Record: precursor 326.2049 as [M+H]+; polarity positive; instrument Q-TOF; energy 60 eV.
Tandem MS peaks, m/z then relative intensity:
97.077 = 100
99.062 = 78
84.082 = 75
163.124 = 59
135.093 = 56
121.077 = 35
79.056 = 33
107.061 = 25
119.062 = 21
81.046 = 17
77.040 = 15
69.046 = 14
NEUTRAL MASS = 325.1966
PRECURSOR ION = C17H26F2N3O+
FRAGMENTS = 99.062 C6H8F+; 97.077 C5H9N2+; 84.082 C5H10N+; 69.046 C3H5N2+
DIAGNOSTIC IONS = 84.082 = tetrahydropyridinium (piperidine type)
FORMULA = C17H25F2N3O
RDBE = 6
GROUPS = amide; piperidine; imidazole
SMILES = CCn1ccnc1C1CCCCN1C(=O)C1CCCC(F)(F)C1
NAME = 1-(3,3-difluorocyclohexanecarbonyl)-2-(1-ethyl-1H-imidazol-2-yl)piperidine
